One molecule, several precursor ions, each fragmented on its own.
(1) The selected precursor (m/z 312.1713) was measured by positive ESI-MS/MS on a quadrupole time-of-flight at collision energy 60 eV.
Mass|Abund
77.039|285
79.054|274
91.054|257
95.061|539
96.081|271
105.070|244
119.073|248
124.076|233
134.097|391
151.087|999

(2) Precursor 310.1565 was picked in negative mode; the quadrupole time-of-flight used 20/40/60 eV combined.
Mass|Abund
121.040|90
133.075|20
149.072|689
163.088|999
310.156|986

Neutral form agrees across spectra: 311.1640 from 312.1713 as [M+H]+, 311.1638 from 310.1565 as [M-H]-.
1. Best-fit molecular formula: C18H21N3O2
2. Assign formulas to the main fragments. from the [M-H]- precursor, 163.088 C9H11N2O-; 149.072 C8H9N2O-; 121.040 C6H5N2O-
3. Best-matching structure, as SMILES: Cc1ccc(C)c(NC(=O)Cn2cnc3c(c2=O)CCCC3)c1
4. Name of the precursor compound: N-(2,5-dimethylphenyl)-2-(4-oxo-3,4,5,6,7,8-hexahydroquinazolin-3-yl)acetamide
